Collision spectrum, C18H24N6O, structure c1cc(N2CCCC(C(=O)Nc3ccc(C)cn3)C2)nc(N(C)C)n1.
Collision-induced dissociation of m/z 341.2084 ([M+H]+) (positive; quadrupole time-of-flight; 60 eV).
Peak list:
# BIG PEAKS
92.0495 [C6H6N+] 122.0716 [C6H8N3+] 140.0821 177.1134 [C9H13N4+] 205.1448 [C11H17N4+]
# MID-SIZE PEAKS
70.0290 [C3H4NO+] 71.0605 95.0606 [C5H7N2+] 109.0760 [C6H9N2+] 121.0763 [C7H9N2+] 151.0981 [C7H11N4+] 175.0892 [C10H11N2O+]
